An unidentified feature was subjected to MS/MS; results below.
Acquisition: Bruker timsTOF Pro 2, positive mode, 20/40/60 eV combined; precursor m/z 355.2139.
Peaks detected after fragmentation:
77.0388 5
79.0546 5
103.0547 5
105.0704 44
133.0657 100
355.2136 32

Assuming [M+H]+, subtracting the adduct gives 355.2139 - 1.0073 = 354.2066 Da for the neutral.
Accurate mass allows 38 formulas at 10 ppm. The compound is C20H26N4O2 (+3.0 ppm, 10 rings plus double bonds).
Fragment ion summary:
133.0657 C9H9O+, loss of C11H18N4O
105.0704 C8H9+, loss of C12H18N4O2
103.0547 C8H7+, loss of C12H20N4O2
79.0546 C6H7+, loss of C14H20N4O2
77.0388 C6H5+, loss of C14H22N4O2; phenyl
Assign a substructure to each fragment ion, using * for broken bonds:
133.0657 *C(=O)c1c(C)cccc1C
105.0704 *c1c(C)cccc1C
103.0547 *c1c(C)cccc1C
We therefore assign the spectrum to C1C(c2nc(COC)n[nH]2)C(C2CC2)CN1C(=O)c1c(C)cccc1C, a compound of formula C20H26N4O2.
